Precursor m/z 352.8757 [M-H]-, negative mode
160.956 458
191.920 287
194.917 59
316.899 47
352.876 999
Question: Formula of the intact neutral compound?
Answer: C12H6Cl4O2S
Question: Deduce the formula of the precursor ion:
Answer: C12H5Cl4O2S-
Question: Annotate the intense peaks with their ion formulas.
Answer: 316.899 C12H4Cl3O2S-; 191.920 C6H2Cl2OS-; 160.956 C6H3Cl2O-
Question: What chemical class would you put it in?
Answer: Organosulfur compounds > Thioethers > Aryl thioethers
Question: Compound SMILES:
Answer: Oc1c(Cl)cc(Cl)cc1Sc1cc(Cl)cc(Cl)c1O
Question: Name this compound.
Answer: bithionol
Question: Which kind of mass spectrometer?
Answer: Orbitrap ID-X
Question: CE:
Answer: NCE 20
